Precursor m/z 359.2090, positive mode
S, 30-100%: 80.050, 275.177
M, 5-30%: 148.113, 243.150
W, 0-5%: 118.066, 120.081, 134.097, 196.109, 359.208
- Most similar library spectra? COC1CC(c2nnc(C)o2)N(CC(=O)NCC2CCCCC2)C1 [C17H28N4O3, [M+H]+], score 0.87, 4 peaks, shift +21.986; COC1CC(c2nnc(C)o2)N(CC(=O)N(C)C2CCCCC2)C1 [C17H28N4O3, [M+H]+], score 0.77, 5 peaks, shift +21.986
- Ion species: [M+H]+
- Formula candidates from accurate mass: C14H29F3N4OS (+0.9 ppm), C16H33ClF2N2S (-1.1 ppm), C18H31ClN2O3 (-1.7 ppm), C19H26N4O3 (+3.4 ppm); 43 CHNOPSFCl formulas within 10 ppm
- Give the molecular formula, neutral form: C19H26N4O3
- Assign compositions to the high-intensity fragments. 275.177 C16H23N2O2+; 243.150 C15H19N2O+; 148.113 C10H14N+; 80.050 C5H6N+
- Which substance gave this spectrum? N-ethyl-2-[(2R,4S)-4-methoxy-2-(3-methyl-1,2,4-oxadiazol-5-yl)pyrrolidin-1-yl]-N-(2-methylphenyl)acetamide
- Suggested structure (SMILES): CCN(C(=O)CN1CC(OC)CC1c1nc(C)no1)c1ccccc1C
- Instrument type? Bruker timsTOF Pro 2
- Which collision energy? stepped 20/40/60 eV
